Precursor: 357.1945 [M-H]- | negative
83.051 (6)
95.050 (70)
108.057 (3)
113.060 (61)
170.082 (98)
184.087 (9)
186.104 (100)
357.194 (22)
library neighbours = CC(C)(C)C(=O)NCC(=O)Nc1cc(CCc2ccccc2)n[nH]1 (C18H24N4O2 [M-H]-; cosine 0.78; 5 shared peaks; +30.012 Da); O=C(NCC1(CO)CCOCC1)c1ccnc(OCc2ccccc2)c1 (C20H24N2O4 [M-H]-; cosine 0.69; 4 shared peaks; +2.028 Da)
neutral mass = 358.2005
formula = C19H26N4O3
groups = alcohol, urea, benzene ring, pyrazole
smiles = Cc1cc(NC(=O)NCC2(CO)CCOCC2)n(Cc2ccccc2)n1
instrument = Bruker timsTOF Pro 2
collision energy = 20/40/60 eV combined
ccs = 196.0
